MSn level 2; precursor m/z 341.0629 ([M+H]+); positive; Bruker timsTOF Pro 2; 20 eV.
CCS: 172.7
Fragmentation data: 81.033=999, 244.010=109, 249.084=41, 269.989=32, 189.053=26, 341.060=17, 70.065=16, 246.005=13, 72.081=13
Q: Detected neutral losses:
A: C4H9N (pyrrolidine) to 269.989
Q: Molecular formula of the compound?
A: C14H16N2O4S2
Q: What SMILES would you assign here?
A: O=C(NCc1ccco1)c1sccc1S(=O)(=O)N1CCCC1
